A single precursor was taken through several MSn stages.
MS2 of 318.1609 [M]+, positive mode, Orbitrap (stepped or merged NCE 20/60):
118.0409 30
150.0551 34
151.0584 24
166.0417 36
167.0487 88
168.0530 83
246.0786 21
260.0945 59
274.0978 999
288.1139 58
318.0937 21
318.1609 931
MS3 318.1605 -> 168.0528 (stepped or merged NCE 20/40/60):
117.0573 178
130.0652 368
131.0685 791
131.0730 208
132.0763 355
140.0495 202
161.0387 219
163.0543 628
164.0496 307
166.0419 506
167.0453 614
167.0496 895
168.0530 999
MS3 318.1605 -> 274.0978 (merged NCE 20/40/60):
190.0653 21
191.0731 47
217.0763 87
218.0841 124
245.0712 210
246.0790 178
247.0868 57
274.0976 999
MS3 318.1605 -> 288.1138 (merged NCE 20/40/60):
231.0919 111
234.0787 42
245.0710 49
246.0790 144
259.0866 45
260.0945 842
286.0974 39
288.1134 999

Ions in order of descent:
C20H20N3O+ -(C3H8)-> C17H12N3O+
C20H20N3O+ -(C2H6)-> C18H14N3O+
- Molecular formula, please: C20H20N3O+
- Chemical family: Organoheterocyclic compounds > Benzoxazines > Phenoxazines
- Predicted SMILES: CC[N+](CC)=c1ccc2nc3c(cc(N)c4ccccc43)oc-2c1
- Annotated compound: nile blue(1+)
